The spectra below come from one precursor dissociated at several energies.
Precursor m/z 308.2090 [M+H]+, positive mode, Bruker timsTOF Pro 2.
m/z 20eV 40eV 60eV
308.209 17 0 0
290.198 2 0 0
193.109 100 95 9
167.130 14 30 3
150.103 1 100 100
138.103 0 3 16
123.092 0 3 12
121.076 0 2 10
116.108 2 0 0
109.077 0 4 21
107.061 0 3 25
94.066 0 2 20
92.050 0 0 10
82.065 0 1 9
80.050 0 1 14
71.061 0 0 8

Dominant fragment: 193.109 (C9H13N4O+) at low energy, 150.103 (C8H12N3+) at high energy.
formula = C15H25N5O2
smiles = Cc1cc(CNC(=O)NCCC2(O)CCC2)nc(N(C)C)n1
